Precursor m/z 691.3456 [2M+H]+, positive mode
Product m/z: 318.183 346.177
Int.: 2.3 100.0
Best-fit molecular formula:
C18H23N3O4
Instrument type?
Bruker timsTOF Pro 2
Which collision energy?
20 eV
CCS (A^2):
249.8
